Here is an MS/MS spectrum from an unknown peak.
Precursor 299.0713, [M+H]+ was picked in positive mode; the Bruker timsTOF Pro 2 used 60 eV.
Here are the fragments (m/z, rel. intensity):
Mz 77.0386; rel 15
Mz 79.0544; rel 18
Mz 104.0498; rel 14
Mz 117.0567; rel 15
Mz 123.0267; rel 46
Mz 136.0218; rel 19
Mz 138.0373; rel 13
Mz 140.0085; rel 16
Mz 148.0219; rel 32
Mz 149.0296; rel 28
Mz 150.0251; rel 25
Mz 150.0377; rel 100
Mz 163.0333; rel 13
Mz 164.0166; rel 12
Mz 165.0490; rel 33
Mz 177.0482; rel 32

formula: C13H10N6OS
smiles: Cc1cccc2sc(NC(=O)Cn3cnc(C#N)n3)nc12
name: 2-(3-cyano-1H-1,2,4-triazol-1-yl)-N-(4-methyl-1,3-benzothiazol-2-yl)acetamide
